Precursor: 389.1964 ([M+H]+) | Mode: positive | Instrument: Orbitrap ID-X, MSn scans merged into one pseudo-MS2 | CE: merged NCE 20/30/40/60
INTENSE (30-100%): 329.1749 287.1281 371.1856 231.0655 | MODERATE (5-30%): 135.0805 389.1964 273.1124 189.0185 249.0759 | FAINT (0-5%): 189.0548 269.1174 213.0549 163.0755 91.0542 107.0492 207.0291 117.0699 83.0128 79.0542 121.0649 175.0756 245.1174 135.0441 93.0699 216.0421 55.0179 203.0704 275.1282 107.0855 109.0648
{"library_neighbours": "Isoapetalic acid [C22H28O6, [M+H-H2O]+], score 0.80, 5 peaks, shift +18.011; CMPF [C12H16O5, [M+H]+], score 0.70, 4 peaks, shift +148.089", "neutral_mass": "388.1886", "candidate_formulas": "C22H28O6 (+1.4 ppm), C16H29F4N2O2P (-3.0 ppm), C14H32N2O8S (+3.1 ppm), C17H29ClN4O4 (+3.6 ppm), C21H23F3N4 (+4.2 ppm); 45 CHNOPSFCl formulas within 5 ppm", "formula": "C22H28O6", "rdbe": "9", "class": "Organoheterocyclic compounds > Benzopyrans > 1-benzopyrans", "name": "Calolongic acid", "smiles": "CCCC(CC(=O)O)c1c(O)c2c(c3c1OC(C)(C)C=C3)OC(C)C(C)C2=O", "main_genus": "Calophyllum"}
